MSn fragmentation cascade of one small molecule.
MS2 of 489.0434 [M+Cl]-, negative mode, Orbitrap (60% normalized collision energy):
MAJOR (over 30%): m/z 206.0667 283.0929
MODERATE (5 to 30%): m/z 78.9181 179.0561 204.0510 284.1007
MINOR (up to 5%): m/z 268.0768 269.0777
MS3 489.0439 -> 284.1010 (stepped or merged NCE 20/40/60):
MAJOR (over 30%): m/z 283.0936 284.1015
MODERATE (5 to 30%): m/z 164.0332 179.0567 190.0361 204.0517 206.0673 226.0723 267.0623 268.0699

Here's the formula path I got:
C20H19BrClN6O2- -(C7H7BrCl)-> C13H12N6O2-
{"formula": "C20H19BrN6O2", "smiles": "c1(=O)c2c(nc(NCc3cccnc3)n2Cc2cccc(Br)c2)n(C)c(=O)n1C"}
